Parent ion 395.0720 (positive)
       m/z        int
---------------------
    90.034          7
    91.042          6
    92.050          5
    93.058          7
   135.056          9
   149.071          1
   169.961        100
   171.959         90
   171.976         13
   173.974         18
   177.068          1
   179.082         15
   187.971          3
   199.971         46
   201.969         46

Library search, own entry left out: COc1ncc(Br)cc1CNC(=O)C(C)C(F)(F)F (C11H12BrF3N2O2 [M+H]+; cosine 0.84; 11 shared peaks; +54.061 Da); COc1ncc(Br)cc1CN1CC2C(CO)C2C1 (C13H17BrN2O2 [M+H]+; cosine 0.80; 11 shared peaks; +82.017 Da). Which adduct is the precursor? [M+H]+. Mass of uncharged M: 394.0641. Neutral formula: C16H19BrN4O3. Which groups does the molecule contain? amide; methoxy; pyridine; pyrazole; aryl bromide. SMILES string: COc1ncc(Br)cc1CNC(=O)c1n[nH]c2c1CC(C)OC2C. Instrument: Bruker timsTOF Pro 2. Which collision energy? 40 eV. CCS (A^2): 187.5.
